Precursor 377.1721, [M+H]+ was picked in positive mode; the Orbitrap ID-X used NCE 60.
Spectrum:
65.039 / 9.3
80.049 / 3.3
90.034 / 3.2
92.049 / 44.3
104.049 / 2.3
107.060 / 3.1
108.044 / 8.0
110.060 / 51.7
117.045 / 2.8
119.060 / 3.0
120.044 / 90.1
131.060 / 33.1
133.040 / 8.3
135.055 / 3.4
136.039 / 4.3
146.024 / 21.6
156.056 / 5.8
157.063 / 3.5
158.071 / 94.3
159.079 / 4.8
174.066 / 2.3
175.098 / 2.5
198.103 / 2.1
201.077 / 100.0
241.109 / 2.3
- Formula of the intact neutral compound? C20H20N6O2
- Structural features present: amide; urea; benzene ring; pyridine; imidazole
- Structure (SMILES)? O=C(NCc1cccnc1-n1ccnc1)Nc1cccc(C(=O)NC2CC2)c1
